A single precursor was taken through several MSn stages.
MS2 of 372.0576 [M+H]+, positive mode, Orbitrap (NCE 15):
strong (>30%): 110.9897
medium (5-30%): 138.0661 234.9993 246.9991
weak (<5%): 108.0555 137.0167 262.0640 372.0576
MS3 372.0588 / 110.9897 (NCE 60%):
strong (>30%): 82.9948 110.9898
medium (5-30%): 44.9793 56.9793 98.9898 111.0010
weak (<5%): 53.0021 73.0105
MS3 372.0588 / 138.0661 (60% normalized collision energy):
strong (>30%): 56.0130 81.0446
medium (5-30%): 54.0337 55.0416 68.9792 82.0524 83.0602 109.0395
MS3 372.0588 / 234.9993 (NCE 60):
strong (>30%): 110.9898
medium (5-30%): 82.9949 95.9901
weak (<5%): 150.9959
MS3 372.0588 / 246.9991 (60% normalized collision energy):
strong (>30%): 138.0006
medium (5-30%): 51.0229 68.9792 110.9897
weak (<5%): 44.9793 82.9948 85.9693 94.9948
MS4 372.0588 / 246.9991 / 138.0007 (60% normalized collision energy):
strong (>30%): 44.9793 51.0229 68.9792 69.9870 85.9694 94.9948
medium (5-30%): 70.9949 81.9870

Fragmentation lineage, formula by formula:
C16H14N5O2S2+, minus C10H6N2OS2 gives C6H8N3O+
C16H14N5O2S2+, minus C6H7N3O gives C10H7N2OS2+
C16H14N5O2S2+, minus C5H7N3O gives C11H7N2OS2+, minus C5H3NS gives C6H4NOS+
Question: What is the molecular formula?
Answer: C16H13N5O2S2
Question: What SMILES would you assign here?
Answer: Cn1nccc1C(=O)NCc1ccc(-c2nc(-c3cccs3)no2)s1
Question: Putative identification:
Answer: 1-METHYL-N-({5-[3-(THIOPHEN-2-YL)-1,2,4-OXADIAZOL-5-YL]THIOPHEN-2-YL}METHYL)-1H-PYRAZOLE-5-CARBOXAMIDE
